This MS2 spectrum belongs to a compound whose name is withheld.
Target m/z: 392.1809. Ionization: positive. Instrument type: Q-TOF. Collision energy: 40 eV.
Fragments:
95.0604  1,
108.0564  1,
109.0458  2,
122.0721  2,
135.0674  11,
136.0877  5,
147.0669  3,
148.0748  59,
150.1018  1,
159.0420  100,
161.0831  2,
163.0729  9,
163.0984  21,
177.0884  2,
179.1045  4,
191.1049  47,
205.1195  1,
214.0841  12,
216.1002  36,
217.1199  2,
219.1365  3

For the [M+H]+ case the neutral comes to 392.1809 - 1.0073 = 391.1736 Da.
Taking C18H20F3N7 from the 99 candidates at 10 ppm (+1.0 ppm error, RDBE 11).
Product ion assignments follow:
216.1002 C11H13F3N+, loss of C7H8N6
214.0841 C11H11F3N+, loss of C7H10N6
159.0420 C8H6F3+, loss of C10H15N7
This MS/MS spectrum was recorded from Cn1nnc2c(N3CCCN(Cc4ccc(C(F)(F)F)cc4)CC3)ncnc21, which has the formula C18H20F3N7.
